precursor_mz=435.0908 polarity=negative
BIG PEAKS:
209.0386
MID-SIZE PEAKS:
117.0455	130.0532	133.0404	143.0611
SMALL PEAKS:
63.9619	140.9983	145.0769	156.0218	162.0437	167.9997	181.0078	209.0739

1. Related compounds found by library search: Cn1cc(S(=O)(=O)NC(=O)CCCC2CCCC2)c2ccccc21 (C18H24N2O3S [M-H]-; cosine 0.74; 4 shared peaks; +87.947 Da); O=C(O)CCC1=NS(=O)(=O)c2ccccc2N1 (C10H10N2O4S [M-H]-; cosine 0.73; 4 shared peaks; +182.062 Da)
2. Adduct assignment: [M-H]-
3. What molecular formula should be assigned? C19H21ClN4O4S
4. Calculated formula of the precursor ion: C19H20ClN4O4S-
5. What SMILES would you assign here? N1(C2CC2)c2ccccc2N(CCNC(=O)Nc2cc(Cl)ccc2OC)S1(=O)=O
6. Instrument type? Orbitrap ID-X
7. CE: stepped or merged NCE 15/20/60
